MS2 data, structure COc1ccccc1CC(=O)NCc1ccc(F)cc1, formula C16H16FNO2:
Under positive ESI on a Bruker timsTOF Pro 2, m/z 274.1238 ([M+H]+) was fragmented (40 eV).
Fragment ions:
83.030 -- 7
91.055 -- 16
109.045 -- 100 C7H6F+
121.065 -- 10 C8H9O+
